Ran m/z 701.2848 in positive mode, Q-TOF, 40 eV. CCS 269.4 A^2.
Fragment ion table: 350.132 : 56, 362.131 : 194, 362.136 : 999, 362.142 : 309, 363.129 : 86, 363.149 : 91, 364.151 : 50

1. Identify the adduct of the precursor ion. [2M+Na]+
2. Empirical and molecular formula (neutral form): C20H21NO4
